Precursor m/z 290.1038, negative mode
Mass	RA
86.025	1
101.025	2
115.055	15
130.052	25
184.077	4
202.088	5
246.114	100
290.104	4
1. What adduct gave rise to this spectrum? [M-H]-
2. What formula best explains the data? C15H17NO5
3. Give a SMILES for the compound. C1COC(C(=O)NC2CC(C(=O)O)c3ccccc32)CO1
4. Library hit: 3-(1,4-dioxane-2-amido)-2,3-dihydro-1H-indene-1-carboxylic acid
5. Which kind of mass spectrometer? Bruker timsTOF Pro 2
6. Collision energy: 20/40/60 eV combined
7. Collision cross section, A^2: 169.0
